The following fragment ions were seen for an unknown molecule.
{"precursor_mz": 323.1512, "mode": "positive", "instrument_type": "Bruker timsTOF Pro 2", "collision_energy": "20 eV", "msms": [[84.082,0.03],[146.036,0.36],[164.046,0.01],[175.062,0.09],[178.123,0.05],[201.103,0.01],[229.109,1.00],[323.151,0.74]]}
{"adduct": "[M+H]+", "neutral_mass": "322.1430", "precursor_ion": "C18H19N4O2+", "fragments": "229.109 C12H13N4O+, 178.123 C11H16NO+, 175.062 C8H7N4O+, 146.036 C7H4N3O+, 84.082 C5H10N+", "formula": "C18H18N4O2", "rdbe": "12", "groups": "amide; benzene ring; pyrrolidine", "smiles": "c12[nH]nnc1cccc2C(=O)N1CCCC1COc1ccccc1", "name": "7-[2-(phenoxymethyl)pyrrolidine-1-carbonyl]-1H-1,2,3-benzotriazole"}
